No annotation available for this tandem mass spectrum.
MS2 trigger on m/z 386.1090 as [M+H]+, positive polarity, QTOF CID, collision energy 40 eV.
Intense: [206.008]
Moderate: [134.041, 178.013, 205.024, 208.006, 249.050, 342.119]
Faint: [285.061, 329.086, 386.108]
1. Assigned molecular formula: C18H16FN5O2S
2. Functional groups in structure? amide; lactam; benzene ring; piperazine; pyrazole; thiazole; aryl fluoride
3. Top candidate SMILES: C1CN(C(=O)c2csc(-c3ccc(F)cc3)n2)CC(=O)N1c1cnn(C)c1
